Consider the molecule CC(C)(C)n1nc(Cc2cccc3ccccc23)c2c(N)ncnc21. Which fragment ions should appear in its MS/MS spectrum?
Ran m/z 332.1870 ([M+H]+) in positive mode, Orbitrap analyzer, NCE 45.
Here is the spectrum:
intense, 30-100% at m/z 148.062 276.125.
